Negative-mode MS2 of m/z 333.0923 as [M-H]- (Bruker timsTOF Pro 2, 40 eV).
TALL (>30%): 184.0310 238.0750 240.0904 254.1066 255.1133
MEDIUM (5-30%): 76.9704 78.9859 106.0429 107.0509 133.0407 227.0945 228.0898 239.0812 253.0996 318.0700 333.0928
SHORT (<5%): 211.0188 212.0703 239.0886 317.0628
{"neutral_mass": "334.0987", "candidate_formulas": "C10H24Cl2N4O2S (-0.4 ppm), C16H15F5O2 (+1.1 ppm), C16H18N2O4S (+2.5 ppm), C15H21Cl2FN2O (-5.7 ppm), C13H16F2N2O6 (+5.8 ppm); 90 CHNOPSFCl formulas within 10 ppm", "formula": "C16H18N2O4S", "precursor_ion": "C16H17N2O4S-", "fragments": "255.1133 C15H15N2O2-; 254.1066 C15H14N2O2-; 240.0904 C14H12N2O2-; 238.0750 C14H10N2O2-; 184.0310 C7H8N2O2S-", "smiles": "COc1cc(C(=O)Nc2ccc(NS(C)(=O)=O)cc2)ccc1C"}
